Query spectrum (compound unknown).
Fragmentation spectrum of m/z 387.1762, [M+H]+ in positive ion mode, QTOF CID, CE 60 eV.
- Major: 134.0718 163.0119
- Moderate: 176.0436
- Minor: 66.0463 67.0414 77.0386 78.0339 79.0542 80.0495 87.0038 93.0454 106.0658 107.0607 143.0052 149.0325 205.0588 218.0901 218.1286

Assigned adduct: [M+H]+. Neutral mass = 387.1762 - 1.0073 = 386.1689 Da.
formula_candidates=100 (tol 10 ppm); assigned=C16H21F3N6O2; error=+2.9 ppm; rdbe=8
Key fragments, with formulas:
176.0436 C6H5F3N3+, loss of C10H17N3O2
163.0119 C5H2F3N2O+, loss of C11H20N4O
134.0718 C7H8N3+, loss of C9H14F3N3O2
107.0607 C6H7N2+, loss of C10H15F3N4O2
80.0495 C5H6N+, loss of C11H16F3N5O2
The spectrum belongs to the C16H21F3N6O2 compound COCc1nc2n(n1)CC(NC(=O)c1cnn(C(C)C)c1C(F)(F)F)CC2.
